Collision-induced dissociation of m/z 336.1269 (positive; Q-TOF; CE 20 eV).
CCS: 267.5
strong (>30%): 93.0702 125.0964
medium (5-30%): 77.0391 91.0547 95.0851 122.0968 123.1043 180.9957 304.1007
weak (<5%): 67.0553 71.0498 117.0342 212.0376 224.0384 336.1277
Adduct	[M+H]+
Formula	C17H21NO4S
Smiles	COC1CC(N(C)S(=O)(=O)c2cccc3ccoc23)C12CCC2
